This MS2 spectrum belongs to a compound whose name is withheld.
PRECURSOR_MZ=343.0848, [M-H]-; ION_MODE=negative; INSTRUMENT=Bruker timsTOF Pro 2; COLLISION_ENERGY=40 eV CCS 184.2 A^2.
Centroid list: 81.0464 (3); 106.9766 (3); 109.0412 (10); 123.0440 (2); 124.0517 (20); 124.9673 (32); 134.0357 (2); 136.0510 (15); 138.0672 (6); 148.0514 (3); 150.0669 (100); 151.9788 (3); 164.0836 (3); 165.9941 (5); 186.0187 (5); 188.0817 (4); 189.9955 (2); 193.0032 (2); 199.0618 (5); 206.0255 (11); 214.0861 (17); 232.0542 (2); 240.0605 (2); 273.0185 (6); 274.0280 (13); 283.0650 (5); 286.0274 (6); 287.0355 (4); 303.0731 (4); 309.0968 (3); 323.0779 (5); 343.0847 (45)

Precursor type [M-H]-; M(neutral) = 343.0848 + 1.0073 = 344.0921 Da.
Mass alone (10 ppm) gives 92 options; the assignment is C14H15F3N4OS, error +0.6 ppm, RDBE 8.
Fragment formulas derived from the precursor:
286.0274 C11H7F3N3OS-, loss of C3H7N
283.0650 C14H11N4OS-, loss of F3H3
206.0255 C8H7F3NS-, loss of C6H7N3O
165.9941 C5H3F3NS-, loss of C9H11N3O
150.0669 C7H8N3O-, loss of C7H6F3NS
138.0672 C6H8N3O-, loss of C8H6F3NS
136.0510 C6H6N3O-, loss of C8H8F3NS
124.0517 C5H6N3O-, loss of C9H8F3NS
109.0412 C5H5N2O-, loss of C9H9F3N2S
Explained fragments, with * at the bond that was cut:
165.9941 *C(*)c1nc(C(F)(F)F)cs1
124.0517 *N(*)c1cc(O)nc(C)n1
109.0412 *c1cc(O)nc(C)n1
The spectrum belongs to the C14H15F3N4OS compound Cc1nc(O)cc(N2CCC(c3nc(C(F)(F)F)cs3)CC2)n1.
